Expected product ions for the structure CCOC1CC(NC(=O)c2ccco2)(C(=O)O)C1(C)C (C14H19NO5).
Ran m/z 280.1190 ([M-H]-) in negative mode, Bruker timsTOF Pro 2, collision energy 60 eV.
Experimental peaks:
# Tall (30-100%)
67.0187 [C4H3O-] / 95.0142 [C5H3O2-]
# Medium (5-30%)
65.0027 [C4HO-] / 68.0146 [C3H2NO-] / 91.0212 / 93.0353 [C6H5O-] / 104.0491 [C7H6N-] / 107.0371 / 107.0610 / 118.0287 [C7H4NO-] / 121.0141 / 121.0268 / 121.0501 / 134.0616 [C8H8NO-] / 136.0402 [C7H6NO2-] / 146.0229 [C8H4NO2-] / 148.0383 [C8H6NO2-]
# Short (0-5%)
92.0510 [C6H6N-] / 108.0206 [C6H4O2-] / 146.0609 [C9H8NO-]
